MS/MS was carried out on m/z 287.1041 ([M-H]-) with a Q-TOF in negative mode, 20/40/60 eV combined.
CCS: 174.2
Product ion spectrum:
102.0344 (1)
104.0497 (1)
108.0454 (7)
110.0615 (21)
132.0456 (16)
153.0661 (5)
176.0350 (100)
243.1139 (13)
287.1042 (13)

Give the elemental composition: C15H16N2O4
Annotated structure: N#CC1(C(=O)NCc2cccc(C(=O)O)c2)CCOCC1
Name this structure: 3-{[(4-cyanooxan-4-yl)formamido]methyl}benzoic acid
